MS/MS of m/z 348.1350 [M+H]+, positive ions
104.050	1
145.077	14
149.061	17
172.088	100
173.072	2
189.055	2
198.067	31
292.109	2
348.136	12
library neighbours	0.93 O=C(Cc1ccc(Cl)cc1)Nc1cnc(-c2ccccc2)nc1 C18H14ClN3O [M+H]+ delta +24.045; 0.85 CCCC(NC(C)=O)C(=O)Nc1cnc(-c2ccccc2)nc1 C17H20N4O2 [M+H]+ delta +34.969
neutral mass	347.1270
candidate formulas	C20H17N3O3 (+2.1 ppm), C11H23ClFN3O6 (+5.1 ppm), C12H22ClN7OS (-5.1 ppm), C13H25F3NO2PS (-5.3 ppm); 76 CHNOPSFCl formulas within 10 ppm
formula	C20H17N3O3
precursor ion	C20H18N3O3+
rdbe	14
smiles	O=C(Cc1ccc2c(c1)OCCO2)Nc1cnc(-c2ccccc2)nc1
instrument	Bruker timsTOF Pro 2
collision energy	40 eV
ccs	190.6
